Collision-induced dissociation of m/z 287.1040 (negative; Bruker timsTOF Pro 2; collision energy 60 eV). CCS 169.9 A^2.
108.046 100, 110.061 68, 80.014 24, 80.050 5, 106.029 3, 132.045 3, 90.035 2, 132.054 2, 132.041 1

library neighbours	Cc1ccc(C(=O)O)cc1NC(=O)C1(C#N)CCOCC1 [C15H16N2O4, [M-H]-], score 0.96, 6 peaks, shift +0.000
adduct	[M-H]-
formula	C15H16N2O4
fragments	110.061 C6H8NO-, 108.046 C6H6NO-, 106.029 C6H4NO-, 80.050 C5H6N-, 80.014 C4H2NO-
smiles	Cc1ccc(NC(=O)C2(C#N)CCOCC2)cc1C(=O)O
